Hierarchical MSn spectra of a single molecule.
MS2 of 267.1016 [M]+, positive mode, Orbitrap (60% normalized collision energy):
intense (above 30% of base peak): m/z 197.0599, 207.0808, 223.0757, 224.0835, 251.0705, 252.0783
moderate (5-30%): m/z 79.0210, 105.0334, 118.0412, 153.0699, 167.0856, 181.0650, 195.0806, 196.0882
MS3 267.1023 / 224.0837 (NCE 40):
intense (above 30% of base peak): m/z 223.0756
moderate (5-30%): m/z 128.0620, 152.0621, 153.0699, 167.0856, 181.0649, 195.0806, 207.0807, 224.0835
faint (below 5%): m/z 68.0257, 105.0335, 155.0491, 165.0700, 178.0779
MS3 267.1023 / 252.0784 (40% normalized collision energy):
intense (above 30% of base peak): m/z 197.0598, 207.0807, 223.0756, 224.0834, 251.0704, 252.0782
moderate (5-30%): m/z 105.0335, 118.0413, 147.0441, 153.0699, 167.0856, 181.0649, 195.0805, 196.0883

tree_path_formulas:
C17H15O3+, minus C2H3O gives C15H12O2+
C17H15O3+, minus CH3 gives C16H12O3+
{"formula": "C17H15O3+", "class": "Flavonoids / O-methylated flavonoids", "np_class": "Shikimates and Phenylpropanoids > Flavonoids > Flavones", "smiles": "COc1c(C)c(O)cc2[o+]c(-c3ccccc3)ccc12", "name": "Dracorhodin", "reported_from": "Calamus draco"}
